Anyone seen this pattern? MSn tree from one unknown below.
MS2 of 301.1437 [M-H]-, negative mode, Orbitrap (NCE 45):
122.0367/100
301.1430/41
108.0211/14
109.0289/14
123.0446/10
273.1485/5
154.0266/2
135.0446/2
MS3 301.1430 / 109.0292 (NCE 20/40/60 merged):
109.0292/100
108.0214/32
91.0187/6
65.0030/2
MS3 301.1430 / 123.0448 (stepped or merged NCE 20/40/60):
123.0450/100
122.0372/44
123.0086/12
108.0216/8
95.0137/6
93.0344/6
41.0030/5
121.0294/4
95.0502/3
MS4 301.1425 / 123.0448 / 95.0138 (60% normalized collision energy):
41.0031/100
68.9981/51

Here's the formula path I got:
C18H21O4-, minus C12H16O2 gives C6H5O2-
C18H21O4-, minus C11H14O2 gives C7H7O2-, minus C2H4 gives C5H3O2-
Question: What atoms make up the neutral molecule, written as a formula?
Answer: C18H22O4
Question: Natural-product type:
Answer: Shikimates and Phenylpropanoids > Lignans > Dibenzylbutane lignans
Question: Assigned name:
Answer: Masoprocol
Question: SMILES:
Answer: CC(Cc1ccc(O)c(O)c1)C(C)Cc1ccc(O)c(O)c1
Question: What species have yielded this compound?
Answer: Schisandra chinensis, Larrea tridentata and 2 more
